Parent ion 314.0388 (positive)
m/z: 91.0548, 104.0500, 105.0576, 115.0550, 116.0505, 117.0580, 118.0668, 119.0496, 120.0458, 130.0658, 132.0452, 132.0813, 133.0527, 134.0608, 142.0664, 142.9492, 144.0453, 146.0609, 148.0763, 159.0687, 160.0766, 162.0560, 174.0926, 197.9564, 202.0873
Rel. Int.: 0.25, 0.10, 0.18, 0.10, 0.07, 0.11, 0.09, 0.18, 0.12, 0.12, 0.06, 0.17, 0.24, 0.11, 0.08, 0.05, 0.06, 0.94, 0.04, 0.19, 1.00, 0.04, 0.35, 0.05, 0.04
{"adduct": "[M+H]+", "neutral_mass": "313.0314", "formula": "C13H16BrNO3", "smiles": "CC(OC)C(=O)N1CC(C)Oc2ccc(Br)cc21", "instrument": "Bruker timsTOF Pro 2", "collision_energy": "60 eV", "ccs": "159.3"}
